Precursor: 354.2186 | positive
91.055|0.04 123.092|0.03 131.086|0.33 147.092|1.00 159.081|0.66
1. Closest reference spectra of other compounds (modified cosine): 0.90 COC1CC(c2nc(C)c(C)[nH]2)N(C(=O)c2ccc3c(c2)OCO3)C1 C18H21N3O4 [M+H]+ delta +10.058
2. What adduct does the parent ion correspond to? [M+H]+
3. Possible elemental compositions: C21H27N3O2 (+2.8 ppm), C17H33ClFNO3 (-5.6 ppm), C14H24FN9O (+7.2 ppm); 31 CHNOPSFCl formulas within 10 ppm
4. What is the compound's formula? C21H27N3O2
5. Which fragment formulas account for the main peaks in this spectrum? 159.081 C11H11O+, 147.092 C9H11N2+, 131.086 C10H11+, 123.092 C7H11N2+, 91.055 C7H7+
6. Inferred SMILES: C1CCc2c(cccc2C(=O)N2CC(OC)CC2c2nc(C)c(C)[nH]2)C1
7. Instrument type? Bruker timsTOF Pro 2
8. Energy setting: 40 eV
9. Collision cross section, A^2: 188.8
